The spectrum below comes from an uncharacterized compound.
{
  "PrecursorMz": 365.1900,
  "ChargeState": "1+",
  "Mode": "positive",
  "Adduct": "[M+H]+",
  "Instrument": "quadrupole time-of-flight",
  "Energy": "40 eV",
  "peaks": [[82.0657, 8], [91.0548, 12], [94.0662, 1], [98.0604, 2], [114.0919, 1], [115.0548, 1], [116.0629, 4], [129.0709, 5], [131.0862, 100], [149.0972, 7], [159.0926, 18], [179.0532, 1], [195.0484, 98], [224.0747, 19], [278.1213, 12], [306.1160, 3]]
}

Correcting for [M+H]+, the parent compound comes out at 365.1900 - 1.0073 = 364.1827 Da.
formula_candidates=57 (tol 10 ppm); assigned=C19H28N2O3S; error=+1.8 ppm; rdbe=7
Fragment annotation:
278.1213 C15H20NO2S+, loss of C4H9NO
224.0747 C11H14NO2S+, loss of C8H15NO
195.0484 C10H11O2S+, loss of C9H18N2O
131.0862 C10H11+, loss of C9H18N2O3S
129.0709 C10H9+, loss of C9H20N2O3S
91.0548 C7H7+, loss of C12H22N2O3S; benzyl/tropylium
82.0657 C5H8N+, loss of C14H21NO3S
Cleaved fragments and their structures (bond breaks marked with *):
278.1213 *C1CCN(S(=O)(=O)c2ccc3c(c2)CCCC3)CC1
195.0484 *S(=O)(=O)c1ccc2c(c1)CCCC2
131.0862 *c1ccc2c(c1)CCCC2
129.0709 *c1ccc2c(c1)CCCC2
In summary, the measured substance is CCCNC(=O)C1CCN(S(=O)(=O)c2ccc3c(c2)CCCC3)CC1, of composition C19H28N2O3S.
